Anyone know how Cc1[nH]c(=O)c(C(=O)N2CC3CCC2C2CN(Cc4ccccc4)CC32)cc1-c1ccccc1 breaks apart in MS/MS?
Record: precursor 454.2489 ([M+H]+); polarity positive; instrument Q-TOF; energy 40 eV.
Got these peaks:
mz=91.055 int=60
mz=134.097 int=9
mz=136.113 int=11
mz=151.124 int=14
mz=179.119 int=8
mz=212.071 int=64
mz=226.160 int=7
mz=241.098 int=3
mz=243.186 int=78
mz=276.139 int=9
mz=302.119 int=20
mz=362.188 int=11
mz=454.251 int=100
Ion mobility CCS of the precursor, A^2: 226.6
